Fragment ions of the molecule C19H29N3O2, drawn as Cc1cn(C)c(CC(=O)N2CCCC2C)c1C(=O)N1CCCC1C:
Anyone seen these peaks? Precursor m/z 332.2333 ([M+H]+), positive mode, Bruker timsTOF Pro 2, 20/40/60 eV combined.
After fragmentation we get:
major, > 30 %: m/z 247.1448 162.0556
moderate, 5–30 %: m/z 191.0820 163.0870 152.0722 151.0872 136.0762
